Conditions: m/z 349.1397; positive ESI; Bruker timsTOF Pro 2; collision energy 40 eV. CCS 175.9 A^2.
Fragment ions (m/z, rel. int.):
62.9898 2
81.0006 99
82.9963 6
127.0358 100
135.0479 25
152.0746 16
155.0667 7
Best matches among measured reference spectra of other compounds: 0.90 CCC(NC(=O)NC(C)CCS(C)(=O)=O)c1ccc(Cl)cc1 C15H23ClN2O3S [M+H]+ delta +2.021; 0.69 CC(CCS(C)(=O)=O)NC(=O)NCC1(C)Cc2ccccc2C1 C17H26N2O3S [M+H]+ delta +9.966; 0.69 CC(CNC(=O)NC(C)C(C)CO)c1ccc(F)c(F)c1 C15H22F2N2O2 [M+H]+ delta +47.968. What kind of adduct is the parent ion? [M+H]+. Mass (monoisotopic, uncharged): 348.1319. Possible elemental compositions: C15H22F2N2O3S (+1.4 ppm), C10H23ClF2N6OS (+3.9 ppm), C16H21N4O3P (-7.8 ppm), C10H20F4N6OS (-9.0 ppm); 84 CHNOPSFCl formulas within 10 ppm. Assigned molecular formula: C15H22F2N2O3S. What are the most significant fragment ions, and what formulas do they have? 135.0479 C5H11O2S+; 127.0358 C7H5F2+; 81.0006 CH5O2S+. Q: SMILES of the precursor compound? CCC(NC(=O)NC(C)CCS(C)(=O)=O)c1ccc(F)cc1F.
